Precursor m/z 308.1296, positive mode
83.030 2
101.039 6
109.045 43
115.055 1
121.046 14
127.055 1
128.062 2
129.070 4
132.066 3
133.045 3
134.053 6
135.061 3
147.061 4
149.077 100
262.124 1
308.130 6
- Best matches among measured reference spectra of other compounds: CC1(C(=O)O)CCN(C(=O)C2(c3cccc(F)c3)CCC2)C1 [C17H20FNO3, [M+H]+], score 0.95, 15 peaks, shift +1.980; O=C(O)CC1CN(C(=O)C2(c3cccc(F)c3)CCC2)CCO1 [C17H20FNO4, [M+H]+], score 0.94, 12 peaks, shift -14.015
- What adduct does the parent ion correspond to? [M+H]+
- Calculate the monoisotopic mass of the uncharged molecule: 307.1220
- what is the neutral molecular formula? C16H18FNO4
- Precursor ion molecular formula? C16H19FNO4+
- What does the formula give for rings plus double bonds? 8
- Suggested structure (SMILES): O=C(O)C1CN(C(=O)C2(c3cccc(F)c3)CCC2)CCO1
- MS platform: Bruker timsTOF Pro 2
- Energy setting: stepped 20/40/60 eV
- CCS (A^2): 163.0
